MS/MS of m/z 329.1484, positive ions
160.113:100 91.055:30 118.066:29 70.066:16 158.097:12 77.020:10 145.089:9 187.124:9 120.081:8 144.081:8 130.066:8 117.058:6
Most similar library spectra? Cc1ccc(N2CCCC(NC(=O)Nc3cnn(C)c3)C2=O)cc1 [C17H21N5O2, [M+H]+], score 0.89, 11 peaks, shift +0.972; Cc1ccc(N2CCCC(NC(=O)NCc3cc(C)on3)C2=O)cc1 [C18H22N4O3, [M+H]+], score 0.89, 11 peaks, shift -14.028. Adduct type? [M+H]+. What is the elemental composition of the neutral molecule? C16H19F3N2O2. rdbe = 7. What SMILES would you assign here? Cc1ccc(N2CCCC(NC(=O)CCC(F)(F)F)C2=O)cc1. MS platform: Bruker timsTOF Pro 2. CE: 60 eV. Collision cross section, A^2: 174.1.
